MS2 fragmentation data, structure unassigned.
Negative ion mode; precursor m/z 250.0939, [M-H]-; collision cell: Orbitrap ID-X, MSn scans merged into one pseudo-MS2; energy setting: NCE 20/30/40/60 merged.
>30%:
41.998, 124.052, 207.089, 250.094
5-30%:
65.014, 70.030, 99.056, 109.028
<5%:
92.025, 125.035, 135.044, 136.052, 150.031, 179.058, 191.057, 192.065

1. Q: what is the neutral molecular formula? C10H13N5O3
2. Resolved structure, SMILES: COc1nccc(NC(=O)N2CCNC(=O)C2)n1
